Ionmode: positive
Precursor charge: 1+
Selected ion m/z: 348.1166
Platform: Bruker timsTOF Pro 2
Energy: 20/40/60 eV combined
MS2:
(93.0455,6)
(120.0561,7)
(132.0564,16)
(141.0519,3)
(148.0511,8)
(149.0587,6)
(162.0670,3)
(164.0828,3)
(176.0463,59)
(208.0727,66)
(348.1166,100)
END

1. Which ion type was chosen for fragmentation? [M+H]+
2. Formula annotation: C17H15F2N3O3
3. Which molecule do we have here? 2-(3,4-difluorophenyl)ethyl 4-methoxy-1-methyl-1H-pyrazolo[3,4-b]pyridine-5-carboxylate
4. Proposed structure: c1(F)cc(CCOC(=O)c2cnc3c(cnn3C)c2OC)ccc1F
